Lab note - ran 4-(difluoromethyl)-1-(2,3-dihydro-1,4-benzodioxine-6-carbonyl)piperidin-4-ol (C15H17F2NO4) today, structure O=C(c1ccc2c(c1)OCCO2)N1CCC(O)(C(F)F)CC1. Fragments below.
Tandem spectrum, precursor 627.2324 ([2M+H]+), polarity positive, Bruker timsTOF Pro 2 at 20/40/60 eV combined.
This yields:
m/z 314.120 intensiteit 100
m/z 163.039 intensiteit 27
m/z 166.126 intensiteit 3
